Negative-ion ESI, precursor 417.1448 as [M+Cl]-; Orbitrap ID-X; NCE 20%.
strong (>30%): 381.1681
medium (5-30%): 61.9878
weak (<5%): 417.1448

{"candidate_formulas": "C19H22N6O3 (+0.2 ppm), C17H24F2N6S (+0.7 ppm), C18H26F4O4 (-3.5 ppm); 41 CHNOPSFCl formulas within 5 ppm", "formula": "C19H22N6O3", "fragments": "381.1681 C19H21N6O3-", "smiles": "c1cccc2ncn(CC(=O)NC3CCN(c4cc(=O)n(C)c(=O)n4C)C3)c12"}
